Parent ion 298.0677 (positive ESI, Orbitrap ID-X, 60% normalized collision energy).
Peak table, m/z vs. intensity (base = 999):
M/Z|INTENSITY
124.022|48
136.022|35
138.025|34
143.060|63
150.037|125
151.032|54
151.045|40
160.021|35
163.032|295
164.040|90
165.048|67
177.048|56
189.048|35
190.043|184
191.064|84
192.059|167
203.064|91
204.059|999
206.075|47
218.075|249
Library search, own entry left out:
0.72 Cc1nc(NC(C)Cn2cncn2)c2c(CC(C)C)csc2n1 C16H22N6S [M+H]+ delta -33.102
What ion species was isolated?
[M+H]+
Determine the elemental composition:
C12H15N3O2S2
Give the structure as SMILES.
Cc1nc(N2CC(S(C)(=O)=O)C2)c2c(C)csc2n1
